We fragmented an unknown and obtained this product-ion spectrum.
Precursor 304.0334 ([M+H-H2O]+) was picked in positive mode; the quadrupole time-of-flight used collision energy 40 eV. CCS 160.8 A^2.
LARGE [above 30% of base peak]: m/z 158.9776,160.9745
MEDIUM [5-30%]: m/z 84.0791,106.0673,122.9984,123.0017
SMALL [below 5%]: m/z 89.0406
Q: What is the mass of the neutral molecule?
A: 321.0357
Q: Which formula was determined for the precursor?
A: C13H16Cl2NOS+
Q: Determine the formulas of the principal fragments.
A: 158.9776 C7H5Cl2+, 122.9984 C7H4Cl+, 106.0673 C4H12NS+, 89.0406 C4H9S+, 84.0791 C5H10N+
Q: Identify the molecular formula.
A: C13H17Cl2NO2S
Q: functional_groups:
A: amide, benzene ring, aryl chloride
Q: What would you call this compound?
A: 4-[(3,4-dichlorophenyl)methanesulfinyl]-N,N-dimethylbutanamide
Q: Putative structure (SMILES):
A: CN(C)C(=O)CCCS(=O)Cc1ccc(Cl)c(Cl)c1
